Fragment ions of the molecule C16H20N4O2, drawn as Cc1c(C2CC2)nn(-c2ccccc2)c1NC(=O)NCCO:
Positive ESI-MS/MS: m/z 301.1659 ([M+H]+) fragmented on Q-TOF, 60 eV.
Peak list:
- HIGH [over 30%]: 77.0388	103.0550	104.0501	118.0659	130.0658	132.0687
- MID [5 to 30%]: 94.0654	172.0876
